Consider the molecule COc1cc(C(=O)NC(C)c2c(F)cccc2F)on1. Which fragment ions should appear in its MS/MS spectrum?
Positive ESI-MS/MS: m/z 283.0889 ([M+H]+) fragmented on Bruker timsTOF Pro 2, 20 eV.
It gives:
m/z	Relative	annotation
141.052	100	C8H7F2+
143.046	52	C5H7N2O3+
126.019	10	C5H4NO3+
121.046	4
101.039	2
